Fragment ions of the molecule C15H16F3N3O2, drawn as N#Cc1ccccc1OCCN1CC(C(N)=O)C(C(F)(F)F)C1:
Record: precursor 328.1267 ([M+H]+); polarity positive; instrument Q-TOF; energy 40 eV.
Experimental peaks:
strong (>30%): 96.081 146.061 164.069 192.064 283.106
medium (5-30%): 109.026 124.076 137.021 138.053 165.075 172.058 175.087
Ion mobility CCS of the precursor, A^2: 166.9
